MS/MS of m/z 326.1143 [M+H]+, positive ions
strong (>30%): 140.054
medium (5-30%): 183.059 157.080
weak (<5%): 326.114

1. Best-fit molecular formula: C15H17F2N3OS
2. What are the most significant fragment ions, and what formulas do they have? 183.059 C8H11N2OS+
3. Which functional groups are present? urea; benzene ring; thiazole; aryl fluoride
4. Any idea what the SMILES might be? n1c(C(C)NC(=O)NCc2cc(F)cc(F)c2)csc1CC
5. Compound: 1-[(3,5-difluorophenyl)methyl]-3-[1-(2-ethyl-1,3-thiazol-4-yl)ethyl]urea
6. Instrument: Bruker timsTOF Pro 2
7. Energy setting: 20 eV
8. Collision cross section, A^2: 173.0
